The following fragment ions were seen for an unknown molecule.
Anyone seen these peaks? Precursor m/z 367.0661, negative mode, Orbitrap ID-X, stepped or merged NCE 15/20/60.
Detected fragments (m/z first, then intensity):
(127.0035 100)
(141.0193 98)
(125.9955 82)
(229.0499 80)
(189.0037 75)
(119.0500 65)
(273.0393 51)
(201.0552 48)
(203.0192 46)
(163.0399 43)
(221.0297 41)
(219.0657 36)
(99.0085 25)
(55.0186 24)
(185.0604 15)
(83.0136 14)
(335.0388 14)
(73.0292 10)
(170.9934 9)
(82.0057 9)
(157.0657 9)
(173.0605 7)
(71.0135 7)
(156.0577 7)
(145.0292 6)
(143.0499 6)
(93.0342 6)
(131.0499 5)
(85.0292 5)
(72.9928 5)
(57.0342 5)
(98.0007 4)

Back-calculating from [M-H]-, 367.0661 + 1.0073 yields a neutral mass of 368.0734 Da.
Q: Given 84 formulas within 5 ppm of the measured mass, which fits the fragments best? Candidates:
C15H11F3N4O4 +0.4 ppm, 99%
C14H18F2O7S -2.0 ppm, 97%
C16H16O10 -2.6 ppm, 99%
Result: C16H16O10 (-2.6 ppm, RDBE 9). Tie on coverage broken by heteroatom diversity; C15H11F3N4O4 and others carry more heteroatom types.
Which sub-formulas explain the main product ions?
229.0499 C13H9O4-, loss of C3H6O6
189.0037 C6H5O7-, loss of C10H10O3
141.0193 C6H5O4-, loss of C10H10O6
127.0035 C5H3O4-, loss of C11H12O6
125.9955 C5H2O4-, loss of C11H13O6
Substructure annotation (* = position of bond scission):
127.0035 *C=CC(=O)OC(*)C(=O)O
125.9955 *C=CC(=O)OC(*)C(=O)O
Any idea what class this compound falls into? Hydroxycinnamic acids and derivatives
Result: 3-hydroxy-2-[(E)-3-(4-hydroxyphenyl)prop-2-enoyl]oxy-3-methoxycarbonylpentanedioic acid | C16H16O10 | C(=CC(=O)OC(C(=O)O)C(O)(CC(=O)O)C(=O)OC)c1ccc(O)cc1
